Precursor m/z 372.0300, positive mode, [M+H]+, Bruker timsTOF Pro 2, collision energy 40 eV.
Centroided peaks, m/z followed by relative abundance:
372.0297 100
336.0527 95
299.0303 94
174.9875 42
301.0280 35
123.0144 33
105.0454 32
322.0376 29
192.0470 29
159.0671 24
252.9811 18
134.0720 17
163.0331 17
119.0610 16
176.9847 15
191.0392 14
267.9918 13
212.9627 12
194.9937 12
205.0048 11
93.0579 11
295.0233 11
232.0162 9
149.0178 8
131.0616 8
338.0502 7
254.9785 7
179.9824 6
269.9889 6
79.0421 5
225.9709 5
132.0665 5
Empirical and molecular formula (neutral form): C14H9ClF3N5S. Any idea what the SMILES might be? Cn1c(Sc2ncc(C(F)(F)F)cc2Cl)nnc1-c1ccncc1.
